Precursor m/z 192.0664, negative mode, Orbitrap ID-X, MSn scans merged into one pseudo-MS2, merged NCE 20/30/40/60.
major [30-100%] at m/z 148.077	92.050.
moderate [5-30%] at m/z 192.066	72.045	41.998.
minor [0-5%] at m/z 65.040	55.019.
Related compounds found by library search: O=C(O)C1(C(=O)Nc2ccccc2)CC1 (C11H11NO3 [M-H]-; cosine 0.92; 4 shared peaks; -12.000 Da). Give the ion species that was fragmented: [M-H]-. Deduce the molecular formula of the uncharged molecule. C10H11NO3. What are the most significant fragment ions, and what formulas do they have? 148.077 C9H10NO-; 92.050 C6H6N-; 72.045 C3H6NO-. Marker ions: 41.998 = cyanate. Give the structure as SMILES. CCC(=O)Nc1cccc(C(=O)O)c1.
